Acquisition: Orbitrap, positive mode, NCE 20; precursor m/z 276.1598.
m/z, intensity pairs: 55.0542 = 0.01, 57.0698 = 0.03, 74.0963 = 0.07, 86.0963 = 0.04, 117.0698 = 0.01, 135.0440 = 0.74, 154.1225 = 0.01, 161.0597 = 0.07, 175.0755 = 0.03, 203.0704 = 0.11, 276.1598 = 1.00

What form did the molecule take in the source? [M+H]+. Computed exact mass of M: 275.1521. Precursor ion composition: C16H22NO3+. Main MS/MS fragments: 203.0704 C12H11O3+, 161.0597 C10H9O2+, 135.0440 C8H7O2+, 86.0963 C5H12N+, 74.0963 C4H12N+. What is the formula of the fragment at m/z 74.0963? C4H12N+. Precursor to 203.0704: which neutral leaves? C4H11N. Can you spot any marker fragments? 135.0440 = methylenedioxybenzyl or methoxybenzoyl, 57.0698 = butyl cation. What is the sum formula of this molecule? C16H21NO3. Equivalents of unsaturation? 7. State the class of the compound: Organoheterocyclic compounds / Benzodioxoles. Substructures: amide, benzene ring. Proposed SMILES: CC(C)CNC(=O)C=CCCc1ccc2c(c1)OCO2. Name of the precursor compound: 4,5-Dihydropiperlonguminine.
